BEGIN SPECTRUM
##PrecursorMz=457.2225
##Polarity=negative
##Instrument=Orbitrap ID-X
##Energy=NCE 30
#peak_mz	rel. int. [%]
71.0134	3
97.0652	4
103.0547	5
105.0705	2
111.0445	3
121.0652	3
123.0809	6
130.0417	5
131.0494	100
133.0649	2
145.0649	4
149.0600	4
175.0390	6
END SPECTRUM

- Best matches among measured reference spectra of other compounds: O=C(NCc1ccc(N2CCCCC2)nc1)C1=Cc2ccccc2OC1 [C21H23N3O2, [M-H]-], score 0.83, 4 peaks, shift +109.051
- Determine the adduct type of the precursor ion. [M-H]-
- Formulas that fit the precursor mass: C21H34F4O6 (+1.4 ppm), C26H34O7 (-1.5 ppm), C14H32ClFN10O4 (+3.8 ppm); 77 CHNOPSFCl formulas within 5 ppm
- Neutral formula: C26H34O7
- SMILES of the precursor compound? COC1C(OC(=O)C=CC=CC=CC=CC(=O)O)CCC2(CO2)C1C1(C)OC1CC=C(C)C
- Identify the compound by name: fumagillin
- Known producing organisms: Aspergillus fumigatus, Aspergillus terreus
